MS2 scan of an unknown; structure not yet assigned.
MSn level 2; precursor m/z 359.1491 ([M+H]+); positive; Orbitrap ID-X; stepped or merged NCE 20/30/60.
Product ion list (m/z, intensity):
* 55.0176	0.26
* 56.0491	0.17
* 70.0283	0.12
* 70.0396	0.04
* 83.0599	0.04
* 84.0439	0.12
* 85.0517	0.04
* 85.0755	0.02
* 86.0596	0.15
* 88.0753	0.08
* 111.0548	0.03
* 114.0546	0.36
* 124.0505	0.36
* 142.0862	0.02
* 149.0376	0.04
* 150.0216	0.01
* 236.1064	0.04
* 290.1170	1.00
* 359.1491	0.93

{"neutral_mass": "358.1423", "precursor_ion": "C13H23N6O4S+", "fragments": "290.1170 C11H20N3O4S+; 124.0505 C5H6N3O+; 88.0753 C4H10NO+; 86.0596 C4H8NO+; 84.0439 C4H6NO+; 70.0283 C3H4NO+; 56.0491 C3H6N+; 55.0176 C3H3O+", "formula": "C13H22N6O4S", "rdbe": "6", "groups": "amide; sulfonamide; piperazine; morpholine", "smiles": "O=C(CCn1cncn1)N1CCN(S(=O)(=O)N2CCOCC2)CC1", "name": "4-({4-[3-(1H-1,2,4-triazol-1-yl)propanoyl]-1-piperazinyl}sulfonyl)morpholine"}
